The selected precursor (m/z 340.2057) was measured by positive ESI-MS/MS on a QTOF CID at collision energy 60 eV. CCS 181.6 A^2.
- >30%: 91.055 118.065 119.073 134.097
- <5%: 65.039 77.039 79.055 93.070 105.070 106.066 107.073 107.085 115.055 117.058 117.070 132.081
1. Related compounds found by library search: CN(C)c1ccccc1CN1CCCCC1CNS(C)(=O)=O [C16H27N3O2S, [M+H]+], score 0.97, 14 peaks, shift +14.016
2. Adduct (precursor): [M+H]+
3. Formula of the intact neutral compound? C17H29N3O2S
4. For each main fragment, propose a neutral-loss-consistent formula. 134.097 C9H12N+; 132.081 C9H10N+; 119.073 C8H9N+; 118.065 C8H8N+; 105.070 C8H9+; 91.055 C7H7+; 77.039 C6H5+
5. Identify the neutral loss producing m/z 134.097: C8H18N2O2S
6. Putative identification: N-(1-{[2-(dimethylamino)phenyl]methyl}piperidin-4-yl)propane-1-sulfonamide
7. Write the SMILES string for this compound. CCCS(=O)(=O)NC1CCN(Cc2ccccc2N(C)C)CC1
